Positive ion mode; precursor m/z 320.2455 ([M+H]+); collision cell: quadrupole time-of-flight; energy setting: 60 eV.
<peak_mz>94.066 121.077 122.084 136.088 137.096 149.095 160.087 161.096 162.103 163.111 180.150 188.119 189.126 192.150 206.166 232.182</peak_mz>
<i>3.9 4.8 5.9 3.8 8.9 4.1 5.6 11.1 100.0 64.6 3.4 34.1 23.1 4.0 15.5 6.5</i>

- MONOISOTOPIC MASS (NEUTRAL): 319.2372
- Which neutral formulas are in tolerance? C15H34N3O2P (-2.0 ppm), C17H29N5O (+3.2 ppm), C14H33N5OS (-7.4 ppm); 7 CHNOPSFCl formulas within 10 ppm
- Elemental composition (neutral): C17H29N5O
- Annotate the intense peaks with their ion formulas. 232.182 C14H22N3+, 206.166 C12H20N3+, 192.150 C11H18N3+, 188.119 C11H14N3+, 162.103 C9H12N3+, 160.087 C9H10N3+, 122.084 C7H10N2+, 121.077 C7H9N2+
- Which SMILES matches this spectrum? CNC(=O)CN1CCN(c2nc(C)c(CC(C)C)c(C)n2)CC1
